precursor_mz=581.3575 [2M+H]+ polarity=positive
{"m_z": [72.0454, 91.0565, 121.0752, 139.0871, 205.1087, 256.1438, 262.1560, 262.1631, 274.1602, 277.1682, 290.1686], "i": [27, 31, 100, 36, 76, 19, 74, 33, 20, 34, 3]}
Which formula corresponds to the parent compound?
C15H22N4O2
Assigned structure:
CN(C)c1ccnc(C(=O)NCC2CCC3(CNC3)O2)c1
Instrument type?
Bruker timsTOF Pro 2
CE:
60 eV
CCS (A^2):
234.7
